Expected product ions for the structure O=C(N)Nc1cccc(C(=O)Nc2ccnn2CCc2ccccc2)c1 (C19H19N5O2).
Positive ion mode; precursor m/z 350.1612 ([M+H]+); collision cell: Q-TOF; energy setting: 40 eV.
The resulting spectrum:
Big peaks, > 30 %: 105.0704 [C8H9+]. Mid-size peaks, 5–30 %: 228.0891 [C11H10N5O+], 211.0620 [C11H7N4O+], 163.0509 [C8H7N2O2+], 146.0243 [C8H4NO2+], 103.0547 [C8H7+], 79.0547 [C6H7+], 77.0388 [C6H5+].
CCS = 182.4
